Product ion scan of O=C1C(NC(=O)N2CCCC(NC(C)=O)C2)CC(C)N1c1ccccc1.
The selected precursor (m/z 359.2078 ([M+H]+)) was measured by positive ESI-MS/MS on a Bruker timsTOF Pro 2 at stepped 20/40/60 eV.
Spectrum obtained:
Dominant, 30-100%: 143.1185 [C7H15N2O+] 359.2081 [C19H27N4O3+] 169.0979 [C8H13N2O2+] 217.0978 [C12H13N2O2+] 84.0818 [C5H10N+] | Intermediate, 5-30%: 127.0876 [C6H11N2O+] 174.0920 [C11H12NO+] 120.0817 [C8H10N+] 126.0921 [C7H12NO+] | Minor, 0-5%: 118.0658 [C8H8N+] 146.0972 [C10H12N+] 189.1032 [C11H13N2O+] 191.1182 [C11H15N2O+] 132.0452 [C8H6NO+]
Collision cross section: 185.7
